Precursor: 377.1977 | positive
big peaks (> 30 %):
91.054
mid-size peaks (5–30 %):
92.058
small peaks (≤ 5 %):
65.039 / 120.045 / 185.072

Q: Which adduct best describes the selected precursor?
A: [M+H]+
Q: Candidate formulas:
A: C22H24N4O2 (+1.3 ppm), C12H30F2N6OS2 (+3.6 ppm), C22H29FO2S (+8.5 ppm), C10H30ClN8O3P (+9.9 ppm); 71 CHNOPSFCl formulas within 10 ppm
Q: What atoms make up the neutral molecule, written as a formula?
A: C22H24N4O2
Q: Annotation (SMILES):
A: c1cccc(Cn2cc(C(=O)Nc3ccc(C(=O)N(CC)CC)cc3)cn2)c1
Q: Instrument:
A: Bruker timsTOF Pro 2
Q: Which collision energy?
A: 60 eV
Q: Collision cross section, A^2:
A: 208.3
